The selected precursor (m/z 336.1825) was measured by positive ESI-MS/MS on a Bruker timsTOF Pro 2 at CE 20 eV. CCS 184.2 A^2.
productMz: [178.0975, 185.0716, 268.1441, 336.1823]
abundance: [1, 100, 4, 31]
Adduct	[M+H]+
Neutral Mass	335.1746
Formula	C19H21N5O
Fragments	268.1441 C16H18N3O+; 185.0716 C11H9N2O+
Rdbe	12
Smiles	n1ccc(C)n1-c1ccc(C(=O)N2CCCC(n3cccn3)C2)cc1
Name	1-[4-(5-methyl-1H-pyrazol-1-yl)benzoyl]-3-(1H-pyrazol-1-yl)piperidine
